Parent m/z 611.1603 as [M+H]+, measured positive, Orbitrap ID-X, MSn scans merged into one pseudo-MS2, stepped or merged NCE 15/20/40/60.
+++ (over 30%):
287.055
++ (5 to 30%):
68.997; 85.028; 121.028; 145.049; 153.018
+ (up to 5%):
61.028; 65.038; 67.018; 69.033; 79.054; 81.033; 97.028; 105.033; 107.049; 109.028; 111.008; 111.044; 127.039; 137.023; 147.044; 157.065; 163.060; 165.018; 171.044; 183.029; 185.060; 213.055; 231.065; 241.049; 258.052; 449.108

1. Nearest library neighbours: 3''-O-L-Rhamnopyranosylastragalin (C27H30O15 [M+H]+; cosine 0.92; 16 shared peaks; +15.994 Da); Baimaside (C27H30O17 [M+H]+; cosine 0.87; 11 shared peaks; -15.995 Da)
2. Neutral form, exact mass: 610.1534
3. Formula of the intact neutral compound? C27H30O16
4. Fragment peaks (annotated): 287.055 C15H11O6+, 153.018 C7H5O4+, 85.028 C4H5O2+
5. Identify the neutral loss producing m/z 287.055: C12H20O10
6. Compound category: Phenylpropanoids and polyketides / Flavonoids
7. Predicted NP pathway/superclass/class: Shikimates and Phenylpropanoids; Flavonoids; Flavonols
8. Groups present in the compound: phenol, alcohol, glycoside, benzene ring
9. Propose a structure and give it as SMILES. O=c1c(OC2OC(COC3OC(CO)C(O)C(O)C3O)C(O)C(O)C2O)c(-c2ccc(O)cc2)oc2cc(O)cc(O)c12
10. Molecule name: Kaempferol 3-O-gentiobioside
11. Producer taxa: Senna alata, Tribulus terrestris, Meconopsis horridula and others
